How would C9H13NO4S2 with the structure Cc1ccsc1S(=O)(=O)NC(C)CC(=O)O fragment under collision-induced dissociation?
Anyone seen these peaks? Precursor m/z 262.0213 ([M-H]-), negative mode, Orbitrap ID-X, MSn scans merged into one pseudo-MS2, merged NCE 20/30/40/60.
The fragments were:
mz <- c(61.9705, 63.9624, 70.9961, 77.9654, 79.9811, 97.0118, 175.9843, 262.0207)
I <- c(25, 33, 67, 906, 25, 134, 999, 112)
label <- c("NOS-", "O2S-", NA, "NO2S-", "H2NO2S-", "C5H5S-", "C5H6NO2S2-", "C9H12NO4S2-")
